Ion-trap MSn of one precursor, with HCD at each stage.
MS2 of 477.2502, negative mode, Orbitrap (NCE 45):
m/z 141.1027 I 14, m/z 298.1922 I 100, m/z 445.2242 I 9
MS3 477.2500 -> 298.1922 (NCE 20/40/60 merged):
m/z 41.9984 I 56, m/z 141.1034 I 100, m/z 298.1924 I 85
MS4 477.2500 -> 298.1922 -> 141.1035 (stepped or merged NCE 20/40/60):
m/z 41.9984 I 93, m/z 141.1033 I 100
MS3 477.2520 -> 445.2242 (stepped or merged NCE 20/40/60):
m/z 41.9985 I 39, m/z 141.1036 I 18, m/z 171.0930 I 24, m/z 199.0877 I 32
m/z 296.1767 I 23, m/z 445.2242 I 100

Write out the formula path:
C27H33N4O4- -(C9H9NO3)-> C18H24N3O- -(C11H11N)-> C7H13N2O-
C27H33N4O4- -(CH4O)-> C26H29N4O3-
Question: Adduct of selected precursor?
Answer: [M-H]-
Question: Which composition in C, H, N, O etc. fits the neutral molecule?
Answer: C27H34N4O4
Question: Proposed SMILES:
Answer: COC(=O)c1c(C)[nH]c(C(=O)N2CCC(CC(=O)NCCc3c[nH]c4ccc(C)cc34)CC2)c1C
